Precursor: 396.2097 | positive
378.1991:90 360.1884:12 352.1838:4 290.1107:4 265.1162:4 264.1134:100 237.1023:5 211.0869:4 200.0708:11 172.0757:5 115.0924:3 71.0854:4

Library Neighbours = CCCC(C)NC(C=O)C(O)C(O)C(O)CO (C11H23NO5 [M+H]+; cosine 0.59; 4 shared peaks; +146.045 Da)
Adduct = [M+H-H2O]+
Formula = C21H28BN3O5
Precursor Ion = C21H27BN3O4+
Class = Organic acids and derivatives > Carboxylic acids and derivatives > Amino acids, peptides, and analogues
Groups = amide, alcohol, benzene ring, pyridine
Name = Delanzomib
Smiles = CC(C)CC(NC(=O)C(NC(=O)c1cccc(-c2ccccc2)n1)C(C)O)B(O)O
Instrument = Orbitrap ID-X
Collision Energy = 20% (normalized)
